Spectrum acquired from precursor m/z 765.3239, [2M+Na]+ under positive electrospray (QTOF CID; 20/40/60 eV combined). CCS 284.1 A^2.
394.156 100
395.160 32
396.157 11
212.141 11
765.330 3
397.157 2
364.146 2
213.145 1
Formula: C20H25N3O2S
Smiles: O=C(Nc1nc2c(s1)COCC2)N1CCCCCC1c1cccc(C)c1
